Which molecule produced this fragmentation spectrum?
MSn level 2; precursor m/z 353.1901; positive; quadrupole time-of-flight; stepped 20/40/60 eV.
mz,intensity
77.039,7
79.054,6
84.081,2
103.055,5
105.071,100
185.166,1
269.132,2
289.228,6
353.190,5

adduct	[M+H]+
formula	C18H28N2O3S
smiles	Cc1ccccc1CS(=O)(=O)NC1CCN(C(=O)CC(C)C)CC1
